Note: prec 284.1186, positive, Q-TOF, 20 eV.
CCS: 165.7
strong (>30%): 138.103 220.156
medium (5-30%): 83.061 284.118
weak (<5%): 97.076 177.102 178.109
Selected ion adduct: [M+H]+. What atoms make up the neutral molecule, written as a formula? C11H17N5O2S. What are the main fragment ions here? 138.103 C7H12N3+, 83.061 C4H7N2+. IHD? 6. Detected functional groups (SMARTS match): sulfonamide, imidazole, pyrazole. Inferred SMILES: c1(C(C)C)nn(C)cc1NS(=O)(=O)c1cn(C)cn1.
